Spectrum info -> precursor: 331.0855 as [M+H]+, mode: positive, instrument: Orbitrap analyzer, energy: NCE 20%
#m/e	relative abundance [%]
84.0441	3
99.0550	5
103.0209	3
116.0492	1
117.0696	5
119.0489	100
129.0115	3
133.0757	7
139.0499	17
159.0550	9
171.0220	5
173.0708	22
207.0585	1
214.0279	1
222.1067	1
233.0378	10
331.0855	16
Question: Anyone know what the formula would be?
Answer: C15H14N4O3S
Question: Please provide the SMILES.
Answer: Cc1cc(NC(=O)CSc2nnc(-c3ccccc3C)o2)no1
